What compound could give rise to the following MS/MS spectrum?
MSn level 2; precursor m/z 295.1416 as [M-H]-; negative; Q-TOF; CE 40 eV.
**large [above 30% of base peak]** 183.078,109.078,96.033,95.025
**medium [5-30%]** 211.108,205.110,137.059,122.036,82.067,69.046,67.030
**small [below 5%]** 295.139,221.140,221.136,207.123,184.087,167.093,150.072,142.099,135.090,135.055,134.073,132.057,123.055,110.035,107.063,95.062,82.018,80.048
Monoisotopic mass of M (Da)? 296.1485. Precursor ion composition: C13H19N4O4-. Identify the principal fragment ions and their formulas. 205.110 C10H13N4O-; 183.078 C8H11N2O3-; 122.036 C5H4N3O-; 109.078 C6H9N2-; 96.033 C4H4N2O-; 95.025 C4H3N2O-; 69.046 C3H5N2-; 67.030 C3H3N2-. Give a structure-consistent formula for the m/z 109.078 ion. C6H9N2-. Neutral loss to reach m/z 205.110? C3H6O3. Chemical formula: C13H20N4O4. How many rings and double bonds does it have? 6. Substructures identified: carboxylic acid; tertiary amine; piperazine. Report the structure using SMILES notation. Cc1noc(CN2CCN(C3(C(=O)O)CCOC3)CC2)n1.
